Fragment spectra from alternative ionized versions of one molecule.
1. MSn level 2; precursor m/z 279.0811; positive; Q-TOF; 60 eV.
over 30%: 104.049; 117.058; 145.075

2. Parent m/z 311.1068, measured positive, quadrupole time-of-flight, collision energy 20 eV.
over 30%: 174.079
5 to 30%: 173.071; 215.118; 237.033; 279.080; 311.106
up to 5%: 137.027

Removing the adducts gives 310.1000 from 279.0811 as [M+H-CH3OH]+, 310.0995 from 311.1068 as [M+H]+.
1. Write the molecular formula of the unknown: C14H18N2O4S
2. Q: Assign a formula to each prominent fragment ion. from the [M+H-CH3OH]+ precursor, 145.075 C9H9N2+, 117.058 C8H7N+, 104.049 C7H6N+
3. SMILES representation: COC(C)CS(=O)(=O)Nc1cccc(-c2ncco2)c1C
